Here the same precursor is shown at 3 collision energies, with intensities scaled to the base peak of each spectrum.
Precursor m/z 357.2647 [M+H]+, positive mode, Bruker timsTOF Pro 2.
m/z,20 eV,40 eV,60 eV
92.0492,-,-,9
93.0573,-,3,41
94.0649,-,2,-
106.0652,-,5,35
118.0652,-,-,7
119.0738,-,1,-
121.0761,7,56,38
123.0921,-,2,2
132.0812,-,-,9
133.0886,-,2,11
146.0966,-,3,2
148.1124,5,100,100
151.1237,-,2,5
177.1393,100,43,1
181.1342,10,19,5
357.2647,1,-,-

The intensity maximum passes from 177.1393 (C11H17N2+) at low energy to 148.1124 (C10H14N+) at high energy.
{"fragments": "181.1342 C10H17N2O+, 177.1393 C11H17N2+, 148.1124 C10H14N+, 133.0886 C9H11N+, 121.0761 C7H9N2+, 106.0652 C7H8N+, 93.0573 C6H7N+", "formula": "C21H32N4O", "smiles": "Cc1nn(C)c(C)c1C1OCCC1CNC(CC(C)C)c1ccccn1", "name": "[3-methyl-1-(pyridin-2-yl)butyl]({[(2S,3R)-2-(1,3,5-trimethyl-1H-pyrazol-4-yl)oxolan-3-yl]methyl})amine"}
